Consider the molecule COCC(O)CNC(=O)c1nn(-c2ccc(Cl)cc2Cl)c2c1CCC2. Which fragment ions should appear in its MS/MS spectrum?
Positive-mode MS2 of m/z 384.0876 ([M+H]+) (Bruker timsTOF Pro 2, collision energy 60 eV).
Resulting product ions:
DOMINANT [> 30 %]: 184.980	279.010 [C13H9Cl2N2O+]
INTERMEDIATE [5–30 %]: 222.983 [C10H5Cl2N2+]	251.014 [C12H9Cl2N2+]	216.045	202.036	215.038	243.033 [C13H8ClN2O+]	144.961 [C6H3Cl2+]	171.972	276.993 [C13H7Cl2N2O+]	181.077
MINOR [≤ 5 %]: 201.034	209.072	150.011	224.003	197.988	188.021	195.972
